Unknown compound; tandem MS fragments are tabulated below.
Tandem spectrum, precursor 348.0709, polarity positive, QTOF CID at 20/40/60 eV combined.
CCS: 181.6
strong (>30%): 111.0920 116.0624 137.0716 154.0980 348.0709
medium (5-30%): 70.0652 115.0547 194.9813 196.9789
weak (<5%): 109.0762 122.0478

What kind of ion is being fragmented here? [M+H]+. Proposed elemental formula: C16H18BrN3O. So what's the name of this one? N-(4-bromo-2,3-dihydro-1H-inden-1-yl)-1,3,5-trimethyl-1H-pyrazole-4-carboxamide. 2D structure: Cc1nn(C)c(C)c1C(=O)NC1CCc2c(Br)cccc21.
